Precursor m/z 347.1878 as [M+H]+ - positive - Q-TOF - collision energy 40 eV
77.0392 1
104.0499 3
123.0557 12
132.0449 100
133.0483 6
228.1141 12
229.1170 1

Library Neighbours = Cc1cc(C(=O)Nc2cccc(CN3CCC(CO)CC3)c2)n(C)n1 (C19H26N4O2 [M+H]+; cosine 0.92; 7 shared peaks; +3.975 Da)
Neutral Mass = 346.1794
Formula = C21H22N4O
Fragments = 228.1141 C13H14N3O+, 132.0449 C8H6NO+, 123.0557 C6H7N2O+
Rdbe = 13
Smiles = Cc1cc(C(=O)Nc2ccccc2CN2CCc3ccccc32)n(C)n1
